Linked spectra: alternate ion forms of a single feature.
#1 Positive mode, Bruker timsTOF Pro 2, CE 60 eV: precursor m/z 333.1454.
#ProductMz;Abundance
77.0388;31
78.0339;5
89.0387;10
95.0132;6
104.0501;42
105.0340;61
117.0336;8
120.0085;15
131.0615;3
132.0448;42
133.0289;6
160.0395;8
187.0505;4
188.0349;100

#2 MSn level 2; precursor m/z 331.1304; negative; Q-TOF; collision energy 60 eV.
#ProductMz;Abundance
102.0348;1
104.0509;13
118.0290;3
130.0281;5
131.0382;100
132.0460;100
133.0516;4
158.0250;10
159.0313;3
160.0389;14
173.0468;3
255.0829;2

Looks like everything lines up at 332.1381 from 333.1454 as [M+H]+, 332.1377 from 331.1304 as [M-H]- neutral.
{"formula": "C17H20N2O5", "fragments": "from the [M+H]+ precursor, 188.0349 C10H6NO3+, 132.0448 C8H6NO+, 120.0085 C6H2NO2+, 104.0501 C7H6N+, 77.0388 C6H5+", "smiles": "O=C(NCC1(CCO)CCOC1)c1ccc(-c2ccco2)[nH]c1=O"}
